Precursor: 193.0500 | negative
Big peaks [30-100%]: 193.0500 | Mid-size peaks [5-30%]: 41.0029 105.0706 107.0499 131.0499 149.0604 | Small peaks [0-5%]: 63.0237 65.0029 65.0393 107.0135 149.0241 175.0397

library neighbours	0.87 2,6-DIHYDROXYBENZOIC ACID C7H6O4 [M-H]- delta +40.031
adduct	[M-H]-
candidate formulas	C5H11ClN4O2 (+1.1 ppm), C8H12F2OS (-2.1 ppm), C10H10O4 (-3.3 ppm); 4 CHNOPSFCl formulas within 5 ppm
formula	C10H10O4
fragments	149.0604 C9H9O2-, 107.0499 C7H7O-, 41.0029 C2HO-
class	Benzenoids > Benzene and substituted derivatives > Benzoic acids and derivatives
np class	Shikimates and Phenylpropanoids / Coumarins / Isocoumarins
groups	lactone; phenol; benzene ring
smiles	Oc1cc(O)cc2c1C(=O)OC(C)C2
name	6-Hydroxymellein
reported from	Lachnum papyraceum, Aspergillus terreus
instrument	Orbitrap ID-X
collision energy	NCE 20/45/60 merged
